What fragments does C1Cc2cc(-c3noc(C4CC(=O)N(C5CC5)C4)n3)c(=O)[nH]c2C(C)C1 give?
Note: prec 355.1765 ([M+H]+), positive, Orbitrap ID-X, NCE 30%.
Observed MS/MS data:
peak_mz | 70.065 | 124.076 | 204.113 | 258.124 | 286.119 | 355.177
Relative | 5 | 10 | 100 | 7 | 5 | 7
ion | C4H8N+ | C7H10NO+ | C11H14N3O+ | C14H16N3O2+ | C15H16N3O3+ | C19H23N4O3+
